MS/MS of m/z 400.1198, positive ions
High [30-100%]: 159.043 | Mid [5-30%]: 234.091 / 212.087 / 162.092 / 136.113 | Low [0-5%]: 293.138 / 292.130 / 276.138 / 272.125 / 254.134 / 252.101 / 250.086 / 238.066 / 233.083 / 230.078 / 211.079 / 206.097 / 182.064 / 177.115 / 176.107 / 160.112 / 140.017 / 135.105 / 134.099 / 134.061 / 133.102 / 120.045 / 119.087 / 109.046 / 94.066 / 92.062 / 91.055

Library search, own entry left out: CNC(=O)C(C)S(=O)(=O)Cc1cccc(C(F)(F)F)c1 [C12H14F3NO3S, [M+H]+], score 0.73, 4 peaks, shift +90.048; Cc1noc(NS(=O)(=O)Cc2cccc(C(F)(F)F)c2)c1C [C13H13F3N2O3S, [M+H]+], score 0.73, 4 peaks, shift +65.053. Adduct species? [M+H]+. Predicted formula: C19H20F3NO3S. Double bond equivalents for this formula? 9. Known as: N-[3-(propan-2-yl)phenyl]-2-{[2-(trifluoromethyl)phenyl]methanesulfonyl}acetamide. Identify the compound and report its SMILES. CC(C)c1cccc(NC(=O)CS(=O)(=O)Cc2ccccc2C(F)(F)F)c1. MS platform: Bruker timsTOF Pro 2. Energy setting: 40 eV. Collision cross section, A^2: 187.9.
